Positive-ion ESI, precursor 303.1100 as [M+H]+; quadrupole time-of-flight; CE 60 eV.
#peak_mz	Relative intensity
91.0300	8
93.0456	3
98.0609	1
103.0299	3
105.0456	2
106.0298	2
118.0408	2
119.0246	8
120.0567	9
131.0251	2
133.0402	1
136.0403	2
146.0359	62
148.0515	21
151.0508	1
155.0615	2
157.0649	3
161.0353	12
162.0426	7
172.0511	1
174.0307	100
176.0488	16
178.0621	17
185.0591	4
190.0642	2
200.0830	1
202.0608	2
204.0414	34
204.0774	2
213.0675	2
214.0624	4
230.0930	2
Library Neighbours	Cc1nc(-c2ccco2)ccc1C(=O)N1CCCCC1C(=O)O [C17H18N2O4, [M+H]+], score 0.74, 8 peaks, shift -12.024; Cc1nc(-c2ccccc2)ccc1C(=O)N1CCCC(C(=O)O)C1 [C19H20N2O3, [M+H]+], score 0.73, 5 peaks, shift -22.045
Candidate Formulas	C14H14N4O4 (+4.0 ppm), C14H22O3S2 (+5.6 ppm), C10H20ClFN2O5 (-5.8 ppm), C11H18ClF3N2O2 (+6.1 ppm), C11H15F5N2O2 (-8.8 ppm); 49 CHNOPSFCl formulas within 10 ppm
Formula	C14H14N4O4
Fragments	204.0414 C9H6N3O3+, 178.0621 C8H8N3O2+, 174.0307 C8H4N3O2+, 148.0515 C7H6N3O+, 146.0359 C7H4N3O+
Name	N1-{4,6-dioxa-10,12-diazatricyclo[7.3.0.0,3,7]dodeca-1,3(7),8,10-tetraen-11-yl}cyclobutane-1,2-dicarboxamide
Smiles	NC(=O)C1CCC1C(=O)Nc1nc2cc3c(cc2[nH]1)OCO3
